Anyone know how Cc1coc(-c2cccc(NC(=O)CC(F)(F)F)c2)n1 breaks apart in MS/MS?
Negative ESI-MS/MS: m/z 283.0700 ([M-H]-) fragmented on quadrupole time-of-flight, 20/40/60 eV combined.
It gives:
158.025 : 39; 199.052 : 86 (C11H7N2O2-);
219.058 : 48; 223.052 : 2 (C13H7N2O2-);
243.059 : 9 (C13H8FN2O2-); 263.064 : 17 (C13H9F2N2O2-);
283.071 : 100 (C13H10F3N2O2-)
Ion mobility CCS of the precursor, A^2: 163.2
